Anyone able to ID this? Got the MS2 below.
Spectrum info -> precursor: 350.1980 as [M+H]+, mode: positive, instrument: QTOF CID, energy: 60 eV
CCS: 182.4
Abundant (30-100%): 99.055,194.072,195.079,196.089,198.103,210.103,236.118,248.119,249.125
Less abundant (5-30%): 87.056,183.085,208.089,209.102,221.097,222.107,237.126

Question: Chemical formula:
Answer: C20H23N5O
Question: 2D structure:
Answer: Cc1cc(C)c2ncc(C#N)c(N3CCCC(N4CCNC4=O)C3)c2c1
